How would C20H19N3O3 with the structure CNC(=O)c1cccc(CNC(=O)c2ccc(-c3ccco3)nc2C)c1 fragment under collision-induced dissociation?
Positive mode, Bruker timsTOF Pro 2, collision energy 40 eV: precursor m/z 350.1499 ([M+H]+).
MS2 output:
91.0550 / 6
103.0548 / 2
119.0498 / 31
120.0814 / 3
130.0658 / 6
148.0766 / 29
158.0607 / 27
186.0556 / 100
245.0842 / 4
246.0912 / 3
274.0871 / 3
319.1090 / 38
